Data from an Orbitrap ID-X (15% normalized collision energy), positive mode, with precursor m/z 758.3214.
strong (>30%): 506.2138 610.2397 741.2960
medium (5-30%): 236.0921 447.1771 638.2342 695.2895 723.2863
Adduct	[M+NH4]+
Neutral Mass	740.2914
Formula	C37H48N4O8S2
Class	Carboxylic acids and derivatives / Amino acids, peptides, and analogues
Smiles	CCCCC1(CCCC)CN(c2ccccc2)c2cc(SC)c(OCC(=O)NC(C(=O)NC(CC)C(=O)O)c3ccc(O)cc3)cc2S(=O)(=O)N1
Name	Odevixibat
